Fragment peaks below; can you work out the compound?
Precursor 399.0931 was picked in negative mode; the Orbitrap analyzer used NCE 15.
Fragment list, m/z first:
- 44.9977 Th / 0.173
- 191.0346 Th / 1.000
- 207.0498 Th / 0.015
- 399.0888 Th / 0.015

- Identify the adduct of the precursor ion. [M+HCOO]-
- PRECURSOR_FORMULA: C17H19O11-
- Determine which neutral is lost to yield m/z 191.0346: C7H12O7
- Formula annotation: C16H18O9
- Natural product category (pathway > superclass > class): Shikimates and Phenylpropanoids > Coumarins
- Present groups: alcohol, methoxy, glycoside, benzene ring
- Structure, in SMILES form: COc1cc2ccc(=O)oc2cc1OC1OC(CO)C(O)C(O)C1O
- Identity: Scopolin
- Found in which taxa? Murraya paniculata, Artemisia iwayomogi, Artemisia gmelinii, Salsola laricifolia and others
